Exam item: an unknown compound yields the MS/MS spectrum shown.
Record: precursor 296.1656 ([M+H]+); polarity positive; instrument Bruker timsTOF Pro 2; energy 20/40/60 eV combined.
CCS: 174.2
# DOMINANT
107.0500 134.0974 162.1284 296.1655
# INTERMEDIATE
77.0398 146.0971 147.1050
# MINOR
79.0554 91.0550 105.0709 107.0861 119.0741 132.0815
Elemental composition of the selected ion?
C19H22NO2+
Interpreted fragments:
162.1284 C11H16N+, 147.1050 C10H13N+, 146.0971 C10H12N+, 134.0974 C9H12N+, 107.0500 C7H7O+, 105.0709 C8H9+, 77.0398 C6H5+
Any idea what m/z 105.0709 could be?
C8H9+
Formula:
C19H21NO2
Functional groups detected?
amide, phenol, benzene ring
Annotation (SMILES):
Cc1cc(C)c2c(c1)N(C(=O)Cc1ccc(O)cc1)CCC2
Compound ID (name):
1-(5,7-dimethyl-1,2,3,4-tetrahydroquinolin-1-yl)-2-(4-hydroxyphenyl)ethan-1-one
